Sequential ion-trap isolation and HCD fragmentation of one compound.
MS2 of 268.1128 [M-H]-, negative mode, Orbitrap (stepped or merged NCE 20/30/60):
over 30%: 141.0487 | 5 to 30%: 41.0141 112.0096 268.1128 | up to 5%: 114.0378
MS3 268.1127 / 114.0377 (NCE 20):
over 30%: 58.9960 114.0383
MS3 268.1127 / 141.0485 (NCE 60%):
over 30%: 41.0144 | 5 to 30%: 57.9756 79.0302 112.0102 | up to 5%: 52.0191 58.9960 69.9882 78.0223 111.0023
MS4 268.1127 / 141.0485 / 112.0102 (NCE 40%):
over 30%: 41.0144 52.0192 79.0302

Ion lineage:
C12H18N3O2S-, minus C7H10N2O2 gives C5H8NS-
C12H18N3O2S-, minus C6H9NO2 gives C6H9N2S-, minus C2H5 gives C4H4N2S-
Q: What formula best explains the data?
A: C12H19N3O2S
Q: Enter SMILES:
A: CCc1nc(NC(=O)NCC2CCCO2)sc1C
